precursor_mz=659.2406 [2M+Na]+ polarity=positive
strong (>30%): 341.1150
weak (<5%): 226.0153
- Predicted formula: C13H22N2O5S
- Proposed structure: CC1(C)CN(S(=O)(=O)N2C3CCC2C(C(=O)O)C3)CCO1
- Instrument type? Bruker timsTOF Pro 2
- Collision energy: 40 eV
- CCS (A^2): 243.4
